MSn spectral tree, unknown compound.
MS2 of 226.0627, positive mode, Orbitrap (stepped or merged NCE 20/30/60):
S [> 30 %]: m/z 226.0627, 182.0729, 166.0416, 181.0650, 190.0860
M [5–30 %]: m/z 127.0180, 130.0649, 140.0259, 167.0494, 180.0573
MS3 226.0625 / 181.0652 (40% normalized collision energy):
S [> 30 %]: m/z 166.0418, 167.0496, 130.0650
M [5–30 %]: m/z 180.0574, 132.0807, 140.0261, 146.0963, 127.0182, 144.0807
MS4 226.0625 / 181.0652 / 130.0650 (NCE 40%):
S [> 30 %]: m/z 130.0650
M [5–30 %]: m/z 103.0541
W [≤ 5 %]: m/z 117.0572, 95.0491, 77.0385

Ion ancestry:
C11H13ClNO2+, minus CHO2 gives C10H12ClN+, minus CH4Cl gives C9H8N+
{"adduct": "[M+H]+", "formula": "C11H12ClNO2", "smiles": "CC1(C)C(C(=O)O)C1c1ccncc1Cl"}
